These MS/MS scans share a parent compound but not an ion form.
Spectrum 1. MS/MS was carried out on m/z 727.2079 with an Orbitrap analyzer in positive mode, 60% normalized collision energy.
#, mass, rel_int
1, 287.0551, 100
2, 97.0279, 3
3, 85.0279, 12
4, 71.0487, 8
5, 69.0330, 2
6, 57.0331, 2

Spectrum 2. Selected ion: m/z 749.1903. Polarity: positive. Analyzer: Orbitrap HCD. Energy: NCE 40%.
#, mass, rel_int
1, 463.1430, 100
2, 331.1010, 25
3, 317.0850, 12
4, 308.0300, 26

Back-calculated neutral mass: 726.2006 from 727.2079 as [M+H]+; 726.2011 from 749.1903 as [M+Na]+.
{"formula": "C32H38O19", "fragments": "from the [M+H]+ precursor, 287.0551 C15H11O6+; 85.0279 C4H5O2+; 71.0487 C4H7O+", "np_class": "Shikimates and Phenylpropanoids; Flavonoids", "smiles": "CC1OC(OCC2OC(Oc3c(-c4ccc(O)cc4)oc4cc(O)cc(O)c4c3=O)C(OC3OCC(O)C(O)C3O)C(O)C2O)C(O)C(O)C1O", "name": "Camelliaside B", "reported_from": "Vicia faba, Phaseolus vulgaris, Camellia sinensis"}
